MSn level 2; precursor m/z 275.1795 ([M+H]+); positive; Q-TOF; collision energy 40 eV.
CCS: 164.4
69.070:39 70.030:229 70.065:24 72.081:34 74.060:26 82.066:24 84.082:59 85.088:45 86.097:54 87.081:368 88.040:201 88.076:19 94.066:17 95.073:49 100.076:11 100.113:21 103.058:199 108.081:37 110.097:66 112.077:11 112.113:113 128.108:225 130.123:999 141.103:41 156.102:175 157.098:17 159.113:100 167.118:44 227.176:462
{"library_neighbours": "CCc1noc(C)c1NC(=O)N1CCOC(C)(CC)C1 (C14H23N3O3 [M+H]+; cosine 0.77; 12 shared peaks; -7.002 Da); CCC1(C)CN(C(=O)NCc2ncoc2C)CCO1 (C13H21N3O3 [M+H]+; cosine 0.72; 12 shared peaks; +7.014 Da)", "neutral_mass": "274.1715", "candidate_formulas": "C21H22 (+0.3 ppm), C11H20F2N6 (+1.7 ppm), C13H26N2O2S (+2.6 ppm); 9 CHNOPSFCl formulas within 10 ppm", "formula": "C13H26N2O2S", "precursor_ion": "C13H27N2O2S+", "fragments": "227.176 C12H23N2O2+; 130.123 C7H16NO+; 87.081 C5H11O+", "groups": "urea; thioether; morpholine", "smiles": "CCC(CSC)NC(=O)N1CCOC(C)(CC)C1"}
